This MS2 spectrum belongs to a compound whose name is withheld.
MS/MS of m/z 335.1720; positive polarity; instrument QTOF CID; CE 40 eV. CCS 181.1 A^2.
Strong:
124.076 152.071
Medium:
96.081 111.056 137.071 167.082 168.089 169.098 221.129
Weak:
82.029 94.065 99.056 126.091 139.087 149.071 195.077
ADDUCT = [M+H]+
FORMULA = C16H22N4O4
GROUPS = amide; pyrazole
SMILES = CC(C)c1nc(C)c(C(=O)NC2COCC2Oc2cnn(C)c2)o1
